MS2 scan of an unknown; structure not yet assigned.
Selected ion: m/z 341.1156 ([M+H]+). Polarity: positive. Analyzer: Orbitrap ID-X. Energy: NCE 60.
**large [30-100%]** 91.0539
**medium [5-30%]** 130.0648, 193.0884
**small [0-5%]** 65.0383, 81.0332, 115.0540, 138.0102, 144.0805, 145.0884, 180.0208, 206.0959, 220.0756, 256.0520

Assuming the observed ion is [M+H]+, M is 341.1156 - 1.0073 = 340.1083 Da.
Formula: C18H17ClN4O, -2.3 ppm, RDBE 12 (one of 42 candidates at 5 ppm).
Candidate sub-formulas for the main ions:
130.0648 C9H8N+, loss of C9H10ClN3O
91.0539 C7H7+, loss of C11H11ClN4O; benzyl/tropylium
Which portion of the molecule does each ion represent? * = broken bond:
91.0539 *Cc1ccccc1
Annotation: CCN(Cc1ccccc1)C(=O)c1cn(-c2ccccc2Cl)nn1, C18H17ClN4O
